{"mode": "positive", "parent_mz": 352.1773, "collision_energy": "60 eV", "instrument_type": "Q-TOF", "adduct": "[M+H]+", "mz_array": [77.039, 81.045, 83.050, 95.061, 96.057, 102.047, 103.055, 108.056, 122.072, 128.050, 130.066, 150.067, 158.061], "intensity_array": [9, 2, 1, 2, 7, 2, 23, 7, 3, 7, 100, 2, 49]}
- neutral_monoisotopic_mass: 351.1695
- Propose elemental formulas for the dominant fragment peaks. 158.061 C10H8NO+; 130.066 C9H8N+; 128.050 C9H6N+; 122.072 C6H8N3+; 108.056 C5H6N3+; 96.057 C4H6N3+; 77.039 C6H5+
- m/z 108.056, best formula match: C5H6N3+
- Which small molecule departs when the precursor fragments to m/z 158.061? C9H14N4O
- List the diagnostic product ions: 77.039 = phenyl
- Identify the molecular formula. C19H21N5O2
- Unsaturation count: 12
- Best-matching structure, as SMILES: Cn1ccc2ccc(C(=O)NC3CCOCC3Nc3ccncn3)cc21
